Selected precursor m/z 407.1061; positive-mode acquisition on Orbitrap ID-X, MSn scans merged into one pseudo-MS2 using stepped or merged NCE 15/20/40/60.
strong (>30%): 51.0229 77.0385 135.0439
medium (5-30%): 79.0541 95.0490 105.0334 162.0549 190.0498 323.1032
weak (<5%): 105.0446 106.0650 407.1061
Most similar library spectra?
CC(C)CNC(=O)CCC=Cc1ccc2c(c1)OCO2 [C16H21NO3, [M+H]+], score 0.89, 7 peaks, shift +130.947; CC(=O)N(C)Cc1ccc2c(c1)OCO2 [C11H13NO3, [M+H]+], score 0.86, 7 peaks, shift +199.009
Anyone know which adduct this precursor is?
[M+H]+
Possible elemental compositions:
C22H18N2O4S (+0.2 ppm), C20H20F2N2OS2 (+0.8 ppm), C9H24Cl2N10S2 (-3.9 ppm); 112 CHNOPSFCl formulas within 5 ppm
Anyone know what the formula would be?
C22H18N2O4S
Determine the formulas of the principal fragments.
135.0439 C8H7O2+, 105.0334 C7H5O+, 95.0490 C6H7O+, 79.0541 C6H7+, 77.0385 C6H5+
Resolved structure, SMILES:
O=C1C(c2cccs2)N(Cc2ccc3c(c2)OCO3)C(=O)CN1c1ccccc1
Proposed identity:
4-[(2H-1,3-BENZODIOXOL-5-YL)METHYL]-1-PHENYL-3-(THIOPHEN-2-YL)PIPERAZINE-2,5-DIONE
